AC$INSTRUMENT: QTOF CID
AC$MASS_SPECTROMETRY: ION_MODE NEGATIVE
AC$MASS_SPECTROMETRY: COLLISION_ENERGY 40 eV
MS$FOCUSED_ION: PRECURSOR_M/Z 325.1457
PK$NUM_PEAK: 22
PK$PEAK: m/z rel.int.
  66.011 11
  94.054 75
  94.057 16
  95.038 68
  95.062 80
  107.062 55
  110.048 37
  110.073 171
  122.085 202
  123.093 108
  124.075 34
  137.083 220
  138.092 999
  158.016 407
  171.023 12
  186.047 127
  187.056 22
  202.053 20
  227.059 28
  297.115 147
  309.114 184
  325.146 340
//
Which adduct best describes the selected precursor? [M-H]-. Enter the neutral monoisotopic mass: 326.1525. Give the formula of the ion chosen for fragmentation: C13H21N6O2S-. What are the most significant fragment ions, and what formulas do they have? 309.114 C12H17N6O2S-; 297.115 C11H17N6O2S-; 137.083 C6H9N4-; 123.093 C7H11N2-; 122.085 C7H10N2-; 110.073 C5H8N3-; 95.062 C5H7N2-; 94.054 C5H6N2-. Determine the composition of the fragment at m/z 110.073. C5H8N3-. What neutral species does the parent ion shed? C2H4 (ethylene) to 297.115. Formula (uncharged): C13H22N6O2S. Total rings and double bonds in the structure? 6. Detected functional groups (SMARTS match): aniline nitrogen, sulfonamide, pyrazole. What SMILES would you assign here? CCn1nc(C)c(S(=O)(=O)Nc2nc(C(C)C)nn2C)c1C. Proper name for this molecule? 1-ethyl-3,5-dimethyl-N-[1-methyl-3-(propan-2-yl)-1H-1,2,4-triazol-5-yl]-1H-pyrazole-4-sulfonamide.
